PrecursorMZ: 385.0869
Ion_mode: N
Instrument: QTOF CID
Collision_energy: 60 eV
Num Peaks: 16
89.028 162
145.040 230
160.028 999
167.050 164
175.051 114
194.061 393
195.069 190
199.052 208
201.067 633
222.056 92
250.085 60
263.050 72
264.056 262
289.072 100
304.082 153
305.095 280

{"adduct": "[M-H]-", "neutral_mass": "386.0936", "formula": "C19H18N2O5S", "rdbe": "12", "groups": "imide; methoxy; aniline nitrogen; sulfonamide; benzene ring", "smiles": "COc1ccc(S(=O)(=O)Nc2cccc3c2C(=O)N(C2CC2)C3=O)c(C)c1"}
